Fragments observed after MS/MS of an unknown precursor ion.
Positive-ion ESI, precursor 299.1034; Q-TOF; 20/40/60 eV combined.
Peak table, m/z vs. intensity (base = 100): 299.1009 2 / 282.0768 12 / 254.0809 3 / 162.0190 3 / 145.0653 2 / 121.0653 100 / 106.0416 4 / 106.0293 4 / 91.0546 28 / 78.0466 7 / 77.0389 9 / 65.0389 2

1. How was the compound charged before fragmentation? [M+H]+
2. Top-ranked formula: C16H14N2O4
3. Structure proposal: COc1cccc(CNC(=O)c2ncoc2-c2ccco2)c1
4. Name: 5-(furan-2-yl)-N-[(3-methoxyphenyl)methyl]-1,3-oxazole-4-carboxamide
